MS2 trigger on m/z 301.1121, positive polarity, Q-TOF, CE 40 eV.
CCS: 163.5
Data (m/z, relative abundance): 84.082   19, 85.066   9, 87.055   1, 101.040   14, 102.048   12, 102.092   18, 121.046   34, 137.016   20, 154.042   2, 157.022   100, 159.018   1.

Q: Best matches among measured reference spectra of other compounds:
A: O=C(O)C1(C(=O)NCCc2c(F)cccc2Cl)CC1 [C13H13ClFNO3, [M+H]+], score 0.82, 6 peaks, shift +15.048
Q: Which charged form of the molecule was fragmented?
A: [M+H]+
Q: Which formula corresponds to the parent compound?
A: C14H18ClFN2O2
Q: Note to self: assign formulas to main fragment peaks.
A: 157.022 C8H7ClF+; 121.046 C8H6F+; 102.092 C5H12NO+; 85.066 C5H9O+; 84.082 C5H10N+
Q: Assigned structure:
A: CC(NC(=O)NC1(CO)CCC1)c1ccc(F)cc1Cl
Q: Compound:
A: 1-[(1R)-1-(2-chloro-4-fluorophenyl)ethyl]-3-[1-(hydroxymethyl)cyclobutyl]urea
